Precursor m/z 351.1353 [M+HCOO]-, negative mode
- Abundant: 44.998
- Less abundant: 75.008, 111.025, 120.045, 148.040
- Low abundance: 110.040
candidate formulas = C10H20FN6O2P (+0.5 ppm), C12H18N8S (-1.4 ppm), C16H19FN2O3 (-2.9 ppm), C11H22N4O4S (+3.0 ppm), C14H19ClN6 (+3.7 ppm); 17 CHNOPSFCl formulas within 5 ppm
formula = C16H19FN2O3
smiles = Cn1cccc1C(O)CCNC(=O)COc1ccccc1F
instrument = Orbitrap ID-X
collision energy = NCE 60
